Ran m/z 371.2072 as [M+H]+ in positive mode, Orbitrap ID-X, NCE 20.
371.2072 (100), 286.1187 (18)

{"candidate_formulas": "C20H26N4O3 (-1.5 ppm), C19H34Cl2F2 (-1.7 ppm), C15H29F3N4OS (-4.0 ppm), C14H31ClN4O5 (+4.4 ppm); 28 CHNOPSFCl formulas within 5 ppm", "formula": "C20H26N4O3", "fragments": "286.1187 C15H16N3O3+", "smiles": "CN1C(=O)NC(c2ccc(O)cc2)C2=C1CN(CCN1CCCCC1)C2=O"}
